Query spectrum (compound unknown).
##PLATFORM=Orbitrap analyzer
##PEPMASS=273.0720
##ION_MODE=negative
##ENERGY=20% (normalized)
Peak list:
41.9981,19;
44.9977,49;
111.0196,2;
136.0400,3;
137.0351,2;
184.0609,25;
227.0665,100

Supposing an [M+HCOO]- ion, M works out to 273.0720 - 44.9982 = 228.0738 Da.
With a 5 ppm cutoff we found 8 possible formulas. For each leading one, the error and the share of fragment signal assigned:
C7H14F2N2O2S -2.7 ppm, 84%
C9H12N2O5 -3.6 ppm, 100%
C5H8F4N6 -3.8 ppm, 87%
m/z 184.0609 -> C8H10NO4- (from C9H12N2O5); no match within C5H8F4N6.
Record: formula C9H12N2O5; mass accuracy -3.6 ppm; RDBE 5; chosen by fragment support.
Proposed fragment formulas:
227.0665 C9H11N2O5-, loss of formic acid from the adduct (CH2O2)
184.0609 C8H10NO4-, loss of C2H3NO3
136.0400 C7H6NO2-, loss of C3H7NO5
41.9981 CNO-, loss of C9H13NO6; cyanate
Identity: 2'-DEOXYURIDINE, C9H12N2O5, structure O=c1ccn(C2CC(O)C(CO)O2)c(=O)[nH]1.
Which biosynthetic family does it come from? Carbohydrates / Nucleosides / Pyrimidine nucleos(t)ides
